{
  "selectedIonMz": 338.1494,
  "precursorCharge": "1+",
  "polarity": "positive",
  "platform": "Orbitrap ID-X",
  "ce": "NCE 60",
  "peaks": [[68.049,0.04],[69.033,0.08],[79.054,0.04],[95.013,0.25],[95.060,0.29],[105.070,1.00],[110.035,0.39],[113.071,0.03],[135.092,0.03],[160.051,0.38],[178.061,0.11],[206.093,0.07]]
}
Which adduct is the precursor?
[M+H]+
Identify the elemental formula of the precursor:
C19H20N3O3+
Assign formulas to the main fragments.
160.051 C8H6N3O+; 105.070 C8H9+; 95.060 C5H7N2+
Fragment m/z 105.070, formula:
C8H9+
Which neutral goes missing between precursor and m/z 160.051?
C11H14O2
Molecular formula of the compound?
C19H19N3O3
What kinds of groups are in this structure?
amide; benzene ring; pyrrolidine; furan
Give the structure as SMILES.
Cc1ccccc1CC(=O)N1CCC(c2noc(-c3ccco3)n2)C1
